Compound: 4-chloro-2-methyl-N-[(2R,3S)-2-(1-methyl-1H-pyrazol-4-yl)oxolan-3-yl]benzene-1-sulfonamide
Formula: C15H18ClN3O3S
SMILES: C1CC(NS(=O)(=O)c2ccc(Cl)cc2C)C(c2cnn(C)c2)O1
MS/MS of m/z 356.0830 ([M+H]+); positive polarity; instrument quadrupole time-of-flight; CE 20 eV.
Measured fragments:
over 30%	356.084	274.030	172.982	167.106
5 to 30%	326.073	188.978	151.087	150.103	84.045	83.061
up to 5%	338.072	148.087	137.095	136.087	125.015
